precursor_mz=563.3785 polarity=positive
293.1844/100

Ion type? [2M+Na]+
Molecular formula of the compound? C14H26N2O3
Instrument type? Bruker timsTOF Pro 2
Collision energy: 20 eV
CCS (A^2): 233.8
